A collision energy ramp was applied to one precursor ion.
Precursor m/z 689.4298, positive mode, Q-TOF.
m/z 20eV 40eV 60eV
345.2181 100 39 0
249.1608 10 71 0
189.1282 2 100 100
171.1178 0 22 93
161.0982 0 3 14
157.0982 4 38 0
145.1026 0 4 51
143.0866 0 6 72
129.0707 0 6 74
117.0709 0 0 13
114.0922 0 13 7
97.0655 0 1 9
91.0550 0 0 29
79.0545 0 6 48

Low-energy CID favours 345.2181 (C20H29N2O3+), whereas high-energy CID favours 189.1282 (C13H17O+).
adduct	[2M+H]+
formula	C20H28N2O3
smiles	O=C(NC1C=CC(CO)C1)NC(CC1CCOCC1)c1ccccc1
